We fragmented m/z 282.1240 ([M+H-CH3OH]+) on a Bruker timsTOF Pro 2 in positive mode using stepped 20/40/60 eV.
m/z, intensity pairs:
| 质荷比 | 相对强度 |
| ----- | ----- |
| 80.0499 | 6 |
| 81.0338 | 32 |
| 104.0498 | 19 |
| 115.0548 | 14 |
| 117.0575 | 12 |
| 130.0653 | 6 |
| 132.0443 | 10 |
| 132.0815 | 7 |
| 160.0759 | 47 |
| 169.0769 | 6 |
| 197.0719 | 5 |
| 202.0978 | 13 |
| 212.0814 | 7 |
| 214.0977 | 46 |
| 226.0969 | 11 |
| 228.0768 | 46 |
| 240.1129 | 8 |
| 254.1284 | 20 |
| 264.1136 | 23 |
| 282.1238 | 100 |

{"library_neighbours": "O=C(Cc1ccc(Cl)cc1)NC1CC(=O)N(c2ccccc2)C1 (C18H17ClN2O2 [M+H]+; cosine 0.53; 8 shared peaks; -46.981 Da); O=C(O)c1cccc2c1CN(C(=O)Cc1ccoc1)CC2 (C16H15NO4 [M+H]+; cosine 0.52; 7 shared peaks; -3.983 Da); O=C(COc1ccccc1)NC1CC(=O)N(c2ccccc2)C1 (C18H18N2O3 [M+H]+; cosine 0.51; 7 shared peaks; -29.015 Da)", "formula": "C17H19N3O3", "fragments": "264.1136 C16H14N3O+; 254.1284 C15H16N3O+; 228.0768 C12H10N3O2+; 214.0977 C12H12N3O+; 202.0978 C11H12N3O+; 160.0759 C10H10NO+; 115.0548 C9H7+; 104.0498 C7H6N+", "groups": "lactam, methoxy, benzene ring", "name": "1-(3-{5-[cyclopropyl(methoxy)methyl]-1,2,4-oxadiazol-3-yl}phenyl)pyrrolidin-2-one", "smiles": "c1(-c2cccc(N3CCCC3=O)c2)noc(C(OC)C2CC2)n1"}
